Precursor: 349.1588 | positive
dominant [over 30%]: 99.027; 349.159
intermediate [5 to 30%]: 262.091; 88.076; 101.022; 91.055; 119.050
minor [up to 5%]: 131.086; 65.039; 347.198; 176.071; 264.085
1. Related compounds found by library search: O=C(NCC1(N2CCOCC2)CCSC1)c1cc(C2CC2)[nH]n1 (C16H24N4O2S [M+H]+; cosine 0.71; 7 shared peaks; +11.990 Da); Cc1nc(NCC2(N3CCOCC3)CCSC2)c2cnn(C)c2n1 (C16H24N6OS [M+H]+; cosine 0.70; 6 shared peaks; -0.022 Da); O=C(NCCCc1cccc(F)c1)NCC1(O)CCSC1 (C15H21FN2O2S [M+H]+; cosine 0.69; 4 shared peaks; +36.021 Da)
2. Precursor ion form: [M+H]+
3. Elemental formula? C18H24N2O3S
4. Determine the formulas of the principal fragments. 262.091 C14H16NO2S+, 119.050 C8H7O+, 99.027 C5H7S+, 91.055 C7H7+, 88.076 C4H10NO+, 65.039 C5H5+
5. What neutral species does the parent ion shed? C4H9NO (morpholine) to 262.091
6. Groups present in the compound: amide, tertiary amine, thioether, benzene ring, morpholine
7. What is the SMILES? C1CC(CNC(=O)C2Cc3ccccc3O2)(N2CCOCC2)CS1
8. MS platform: Bruker timsTOF Pro 2
9. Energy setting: stepped 20/40/60 eV
10. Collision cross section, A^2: 179.4
